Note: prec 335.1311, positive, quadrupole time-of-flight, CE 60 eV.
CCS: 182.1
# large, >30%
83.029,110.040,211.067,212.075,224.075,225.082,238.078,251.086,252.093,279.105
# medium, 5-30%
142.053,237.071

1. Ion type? [M+H]+
2. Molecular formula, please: C19H15FN4O
3. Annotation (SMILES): CCn1c(-c2ccc(Oc3cnccn3)cc2)nc2ccc(F)cc21
4. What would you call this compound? 1-ethyl-6-fluoro-2-[4-(pyrazin-2-yloxy)phenyl]-1H-1,3-benzodiazole
